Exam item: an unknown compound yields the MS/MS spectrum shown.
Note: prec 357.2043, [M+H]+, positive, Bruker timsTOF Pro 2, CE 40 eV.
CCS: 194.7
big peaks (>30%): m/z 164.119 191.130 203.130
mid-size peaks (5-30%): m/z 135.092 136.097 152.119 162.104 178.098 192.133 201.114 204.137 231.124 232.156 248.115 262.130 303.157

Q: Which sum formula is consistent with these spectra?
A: C18H24N6O2
Q: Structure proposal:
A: CC=CCn1c(=O)c2c(nc(-n3nc(CC)cc3CC)n2C)n(C)c1=O
Q: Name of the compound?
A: 1-(but-2-en-1-yl)-8-(3,5-diethyl-1H-pyrazol-1-yl)-3,7-dimethyl-2,3,6,7-tetrahydro-1H-purine-2,6-dione
